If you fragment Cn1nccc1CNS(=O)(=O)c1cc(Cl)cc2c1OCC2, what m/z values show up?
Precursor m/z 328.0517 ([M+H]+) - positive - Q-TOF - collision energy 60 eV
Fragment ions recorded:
81.045  13
82.053  11
83.061  34
89.039  13
93.046  5
95.061  100
96.058  30
99.000  6
110.072  54
118.042  5
125.016  44
153.010  9
CCS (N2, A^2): 175.1
